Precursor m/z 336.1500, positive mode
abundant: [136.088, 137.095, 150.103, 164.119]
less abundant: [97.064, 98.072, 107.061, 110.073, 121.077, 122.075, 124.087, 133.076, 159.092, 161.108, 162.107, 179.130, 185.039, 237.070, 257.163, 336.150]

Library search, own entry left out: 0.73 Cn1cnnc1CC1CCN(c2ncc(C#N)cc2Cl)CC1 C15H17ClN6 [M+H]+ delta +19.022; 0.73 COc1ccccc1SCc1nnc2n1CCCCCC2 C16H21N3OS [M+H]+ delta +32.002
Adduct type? [M+H]+
Monoisotopic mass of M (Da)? 335.1416
Candidate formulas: C16H27Cl2NO2 (+2.5 ppm), C15H21N5O2S (+3.4 ppm), C14H23ClFN3O3 (+4.6 ppm), C10H21F4N5OS (+7.2 ppm), C20H21N3S (-8.6 ppm); 45 CHNOPSFCl formulas within 10 ppm
Identify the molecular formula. C15H21N5O2S
How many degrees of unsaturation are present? 8
Candidate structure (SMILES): Cn1cnnc1CC1CCN(c2ccc(S(C)(=O)=O)cn2)CC1
MS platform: Bruker timsTOF Pro 2
CE: 40 eV
CCS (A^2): 169.4
